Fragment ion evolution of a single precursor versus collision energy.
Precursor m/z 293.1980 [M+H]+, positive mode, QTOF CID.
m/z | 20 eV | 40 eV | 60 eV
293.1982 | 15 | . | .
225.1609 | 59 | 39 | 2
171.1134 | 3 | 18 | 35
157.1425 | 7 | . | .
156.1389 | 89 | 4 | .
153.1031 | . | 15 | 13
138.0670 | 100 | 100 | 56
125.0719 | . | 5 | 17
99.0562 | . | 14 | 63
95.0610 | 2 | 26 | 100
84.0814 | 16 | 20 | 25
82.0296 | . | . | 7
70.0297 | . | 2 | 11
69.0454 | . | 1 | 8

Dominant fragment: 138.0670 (C6H8N3O+) at low energy, 95.0610 (C5H7N2+) at high energy.
FRAGMENTS	225.1609 C12H21N2O2+, 171.1134 C8H15N2O2+, 156.1389 C9H18NO+, 153.1031 C8H13N2O+, 138.0670 C6H8N3O+, 125.0719 C6H9N2O+, 99.0562 C4H7N2O+, 95.0610 C5H7N2+
FORMULA	C15H24N4O2
SMILES	O=C(NCCn1cccn1)N1CCC(OCC2CC2)CC1
